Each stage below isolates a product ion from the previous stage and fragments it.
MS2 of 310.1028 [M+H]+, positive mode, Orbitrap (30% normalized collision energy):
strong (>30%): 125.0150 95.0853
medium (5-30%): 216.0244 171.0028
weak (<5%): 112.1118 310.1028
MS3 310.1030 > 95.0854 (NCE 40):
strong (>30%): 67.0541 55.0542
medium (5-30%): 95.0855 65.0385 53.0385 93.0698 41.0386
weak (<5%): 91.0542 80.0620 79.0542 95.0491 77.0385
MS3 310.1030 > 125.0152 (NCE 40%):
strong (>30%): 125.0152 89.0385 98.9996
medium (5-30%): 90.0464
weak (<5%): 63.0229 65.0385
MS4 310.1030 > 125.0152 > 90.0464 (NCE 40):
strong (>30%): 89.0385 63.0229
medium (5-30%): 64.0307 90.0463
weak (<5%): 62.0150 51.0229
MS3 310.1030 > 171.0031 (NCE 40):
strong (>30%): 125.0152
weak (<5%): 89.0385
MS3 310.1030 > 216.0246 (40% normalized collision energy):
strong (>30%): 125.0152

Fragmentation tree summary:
C16H21ClNOS+ -(C9H10ClNOS)-> C7H11+
C16H21ClNOS+ -(C9H15NOS)-> C7H6Cl+ -(Cl)-> C7H6+
C16H21ClNOS+ -(C8H13NO)-> C8H8ClS+
C16H21ClNOS+ -(C7H10)-> C9H11ClNOS+
Formula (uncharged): C16H20ClNOS. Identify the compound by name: N-bicyclo[2.2.1]hept-2-yl-2-[(2-chlorobenzyl)sulfanyl]acetamide. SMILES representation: O=C(CSCc1ccccc1Cl)NC1CC2CCC1C2.
